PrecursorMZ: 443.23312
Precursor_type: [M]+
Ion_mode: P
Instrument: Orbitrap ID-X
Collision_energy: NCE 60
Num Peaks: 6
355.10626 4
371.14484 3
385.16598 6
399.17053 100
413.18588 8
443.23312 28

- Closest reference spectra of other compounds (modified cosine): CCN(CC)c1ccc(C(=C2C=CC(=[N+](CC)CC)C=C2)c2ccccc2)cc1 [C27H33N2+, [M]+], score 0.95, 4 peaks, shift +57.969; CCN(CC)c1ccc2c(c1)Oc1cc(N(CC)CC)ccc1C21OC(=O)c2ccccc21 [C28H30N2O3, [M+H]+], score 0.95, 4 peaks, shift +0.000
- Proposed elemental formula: C28H31N2O3+
- For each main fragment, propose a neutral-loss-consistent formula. 413.18588 C26H25N2O3+, 399.17053 C25H23N2O3+, 385.16598 C25H23NO3+
- Top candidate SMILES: CCN(CC)c1ccc2c(-c3ccccc3C(=O)O)c3ccc(=[N+](CC)CC)cc-3oc2c1
- Name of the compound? Rhodamine B cation
